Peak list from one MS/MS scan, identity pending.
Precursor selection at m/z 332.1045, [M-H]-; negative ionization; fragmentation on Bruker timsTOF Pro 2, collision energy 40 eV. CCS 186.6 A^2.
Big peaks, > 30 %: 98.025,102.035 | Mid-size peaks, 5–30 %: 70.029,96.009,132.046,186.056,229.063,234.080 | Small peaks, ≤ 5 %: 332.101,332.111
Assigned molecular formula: C19H15N3O3
Proposed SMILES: c1cc(CC2CC(=O)NC2=O)ccc1NC(=O)c1ccc(C#N)cc1
